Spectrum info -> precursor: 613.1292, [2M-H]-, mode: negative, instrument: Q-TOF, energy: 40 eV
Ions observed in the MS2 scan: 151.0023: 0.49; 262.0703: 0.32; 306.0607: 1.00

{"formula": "C15H14FNO3S", "groups": "carboxylic acid, amide, benzene ring, piperidine, thiophene, aryl fluoride", "name": "1-(5-fluoro-1-benzothiophene-2-carbonyl)piperidine-3-carboxylic acid", "smiles": "O=C(O)C1CCCN(C(=O)c2cc3cc(F)ccc3s2)C1"}
